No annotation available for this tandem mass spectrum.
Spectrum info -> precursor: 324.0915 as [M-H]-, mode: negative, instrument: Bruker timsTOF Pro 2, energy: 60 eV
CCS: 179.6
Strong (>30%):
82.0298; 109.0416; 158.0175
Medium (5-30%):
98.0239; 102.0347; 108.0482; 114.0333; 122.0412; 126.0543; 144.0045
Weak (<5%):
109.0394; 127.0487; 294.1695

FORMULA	C15H17ClFN3O2
RDBE	8
GROUPS	amide, lactam, aniline nitrogen, benzene ring, pyrrolidine, aryl fluoride, aryl chloride
SMILES	O=C1CCC(C(=O)NC2CCN(c3ccc(Cl)c(F)c3)C2)N1
